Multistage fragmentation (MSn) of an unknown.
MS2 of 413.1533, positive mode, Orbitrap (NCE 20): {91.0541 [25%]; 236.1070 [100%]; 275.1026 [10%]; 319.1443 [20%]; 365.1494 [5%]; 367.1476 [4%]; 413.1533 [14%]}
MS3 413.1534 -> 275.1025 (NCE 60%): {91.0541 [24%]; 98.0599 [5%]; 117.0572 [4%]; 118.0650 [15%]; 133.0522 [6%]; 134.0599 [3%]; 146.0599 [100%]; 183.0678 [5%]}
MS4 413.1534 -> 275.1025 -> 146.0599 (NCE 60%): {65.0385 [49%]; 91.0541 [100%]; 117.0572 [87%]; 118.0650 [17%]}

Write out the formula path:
C22H25N2O4S+ -(C8H10S)-> C14H15N2O4+ -(C5H7NO3)-> C9H8NO+
Name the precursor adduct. [M+H]+
Which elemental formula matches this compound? C22H24N2O4S
Identify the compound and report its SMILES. c1ccccc1COc1ccc2c(ccn2CC(=O)NC(CCSC)C(=O)O)c1
